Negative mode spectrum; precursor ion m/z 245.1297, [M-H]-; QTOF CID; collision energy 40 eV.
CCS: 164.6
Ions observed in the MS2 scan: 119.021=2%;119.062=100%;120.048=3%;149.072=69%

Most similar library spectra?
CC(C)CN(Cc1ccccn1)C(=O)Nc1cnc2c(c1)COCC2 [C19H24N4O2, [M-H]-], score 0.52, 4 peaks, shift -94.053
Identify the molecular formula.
C14H18N2O2
Assigned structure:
C1C(C(=O)Nc2cnc3c(c2)COCC3)C1(C)C
